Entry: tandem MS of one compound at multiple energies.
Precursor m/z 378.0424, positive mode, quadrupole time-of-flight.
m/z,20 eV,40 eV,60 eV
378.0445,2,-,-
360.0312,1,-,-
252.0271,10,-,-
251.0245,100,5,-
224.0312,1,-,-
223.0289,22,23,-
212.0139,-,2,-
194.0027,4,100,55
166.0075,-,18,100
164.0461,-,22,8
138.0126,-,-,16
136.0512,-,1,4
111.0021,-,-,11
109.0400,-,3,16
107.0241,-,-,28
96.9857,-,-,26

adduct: [M+H]+
formula: C15H12ClN5O3S
smiles: Cc1nc2c(=O)[nH]c(SCC(=O)Nc3ccc(Cl)cc3)nc2nc1O
